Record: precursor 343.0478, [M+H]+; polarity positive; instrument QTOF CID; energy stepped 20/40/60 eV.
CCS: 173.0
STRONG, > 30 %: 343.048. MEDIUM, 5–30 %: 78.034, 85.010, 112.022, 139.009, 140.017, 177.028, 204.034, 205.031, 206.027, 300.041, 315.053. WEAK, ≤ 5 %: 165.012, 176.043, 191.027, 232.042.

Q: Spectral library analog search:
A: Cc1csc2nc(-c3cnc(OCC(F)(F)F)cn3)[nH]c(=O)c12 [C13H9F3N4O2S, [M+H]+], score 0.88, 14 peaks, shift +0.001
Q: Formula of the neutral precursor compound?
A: C13H9F3N4O2S
Q: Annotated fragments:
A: 315.053 C12H10F3N4OS+, 177.028 C6H4F3N2O+
Q: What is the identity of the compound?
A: 6-methyl-2-[5-(2,2,2-trifluoroethoxy)pyrazin-2-yl]-3H,4H-thieno[2,3-d]pyrimidin-4-one
Q: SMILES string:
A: n1cc(OCC(F)(F)F)ncc1-c1nc2sc(C)cc2c(=O)[nH]1
